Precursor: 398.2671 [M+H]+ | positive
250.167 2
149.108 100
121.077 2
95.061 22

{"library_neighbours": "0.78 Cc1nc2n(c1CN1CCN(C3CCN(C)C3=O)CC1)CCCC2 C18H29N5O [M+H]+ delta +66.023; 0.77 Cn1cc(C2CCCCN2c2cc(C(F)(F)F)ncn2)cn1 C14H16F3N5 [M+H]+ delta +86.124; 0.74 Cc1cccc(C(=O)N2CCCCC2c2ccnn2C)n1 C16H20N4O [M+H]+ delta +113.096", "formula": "C21H31N7O", "fragments": "149.108 C9H13N2+, 95.061 C5H7N2+", "smiles": "N(C)C(=O)c1nc(C)c(C)c(N2CCC(NCc3cnn(C4CCC4)c3C)C2)n1", "instrument": "Bruker timsTOF Pro 2", "collision_energy": "40 eV", "ccs": "203.7"}
